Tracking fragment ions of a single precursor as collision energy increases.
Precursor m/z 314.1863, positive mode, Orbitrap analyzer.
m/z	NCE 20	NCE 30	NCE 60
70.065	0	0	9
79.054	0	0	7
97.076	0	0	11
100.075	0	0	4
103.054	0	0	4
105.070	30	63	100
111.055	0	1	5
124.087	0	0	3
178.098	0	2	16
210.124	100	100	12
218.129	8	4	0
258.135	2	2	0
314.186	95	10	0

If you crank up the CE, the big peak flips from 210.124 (C10H16N3O2+) to 105.070 (C8H9+).
{"adduct": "[M+H]+", "fragments": "210.124 C10H16N3O2+; 178.098 C9H12N3O+; 105.070 C8H9+; 97.076 C5H9N2+", "formula": "C18H23N3O2", "smiles": "COCc1cc(=O)n(Cc2ccccc2C)c(N2CCCC2)n1"}
